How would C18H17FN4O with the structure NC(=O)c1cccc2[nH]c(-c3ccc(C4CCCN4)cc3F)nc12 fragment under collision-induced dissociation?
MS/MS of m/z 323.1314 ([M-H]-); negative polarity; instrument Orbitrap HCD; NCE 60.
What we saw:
peak_mz | Abundance % | annotation
41.9982 | 100 | CNO-
224.0750 | 44 | C14H9FN2-
236.0615 | 22 | C14H7FN3-
250.0769 | 18 | C15H9FN3-
252.0932 | 72 | C15H11FN3-
278.1082 | 44 | C17H13FN3-
280.1238 | 39 | C17H15FN3-
